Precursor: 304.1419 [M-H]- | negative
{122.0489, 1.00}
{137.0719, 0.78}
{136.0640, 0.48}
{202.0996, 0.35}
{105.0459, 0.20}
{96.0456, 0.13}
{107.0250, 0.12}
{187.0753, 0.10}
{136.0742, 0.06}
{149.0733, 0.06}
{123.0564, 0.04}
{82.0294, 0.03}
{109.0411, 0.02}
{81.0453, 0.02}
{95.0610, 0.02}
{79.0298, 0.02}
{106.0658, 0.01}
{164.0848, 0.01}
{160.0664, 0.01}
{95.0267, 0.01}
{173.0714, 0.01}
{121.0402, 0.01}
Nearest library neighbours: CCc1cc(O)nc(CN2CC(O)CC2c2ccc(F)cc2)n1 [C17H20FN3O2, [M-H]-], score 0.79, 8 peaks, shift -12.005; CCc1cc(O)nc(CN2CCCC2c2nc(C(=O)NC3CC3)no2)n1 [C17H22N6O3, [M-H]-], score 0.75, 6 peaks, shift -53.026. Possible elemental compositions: C14H19N5O3 (+1.3 ppm), C14H27NO2S2 (+2.8 ppm), C12H16FN9 (-6.9 ppm), C11H23N5O3S (-9.8 ppm); 18 CHNOPSFCl formulas within 10 ppm. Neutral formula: C14H19N5O3. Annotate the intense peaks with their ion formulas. 202.0996 C11H12N3O-; 137.0719 C7H9N2O-; 105.0459 C6H5N2-. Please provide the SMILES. CCc1cc(O)nc(CN2CC(O)CC2c2nc(C)no2)n1. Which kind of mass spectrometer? Bruker timsTOF Pro 2. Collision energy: 60 eV. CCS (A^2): 177.3.
